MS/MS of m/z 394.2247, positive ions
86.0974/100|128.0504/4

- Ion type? [M+H]+
- Mass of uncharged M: 393.2165
- Which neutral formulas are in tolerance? C16H33Cl2N7 (-0.1 ppm), C20H32N3O3P (-1.8 ppm), C22H27N5O2 (+2.4 ppm), C27H27N3 (-7.8 ppm); 45 CHNOPSFCl formulas within 10 ppm
- Neutral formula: C22H27N5O2
- Which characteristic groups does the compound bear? amide, tertiary amine, benzene ring, pyridine
- Structure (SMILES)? CCN(CC)Cc1nc(C2(NC(=O)c3ccc4ccccc4n3)CCCC2)no1
- Which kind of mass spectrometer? Bruker timsTOF Pro 2
- Which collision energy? 60 eV
- Collision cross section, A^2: 198.2
